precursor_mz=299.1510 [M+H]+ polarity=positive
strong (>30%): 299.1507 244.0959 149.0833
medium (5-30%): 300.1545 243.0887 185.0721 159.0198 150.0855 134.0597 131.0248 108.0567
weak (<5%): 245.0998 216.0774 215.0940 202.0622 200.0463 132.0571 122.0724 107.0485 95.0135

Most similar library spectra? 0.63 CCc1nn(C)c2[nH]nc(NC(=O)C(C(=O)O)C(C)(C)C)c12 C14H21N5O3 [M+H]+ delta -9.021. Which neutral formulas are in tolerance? C13H27FO2S2 (+0.2 ppm), C16H18N4O2 (+2.5 ppm), C15H23ClN2O2 (-3.6 ppm), C10H20F2N4O4 (-5.2 ppm), C9H23FN6S2 (+9.3 ppm); 29 CHNOPSFCl formulas within 10 ppm. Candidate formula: C16H18N4O2. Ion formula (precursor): C16H19N4O2+. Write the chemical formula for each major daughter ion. 244.0959 C12H12N4O2+, 149.0833 C7H9N4+, 131.0248 C7H3N2O+. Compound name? 2-(furan-2-yl)-5-[4-(2-methylprop-2-en-1-yl)piperazin-1-yl]-1,3-oxazole-4-carbonitrile. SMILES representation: C=C(C)CN1CCN(c2oc(-c3ccco3)nc2C#N)CC1. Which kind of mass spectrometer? Bruker timsTOF Pro 2. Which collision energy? 20/40/60 eV combined. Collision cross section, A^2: 177.0.
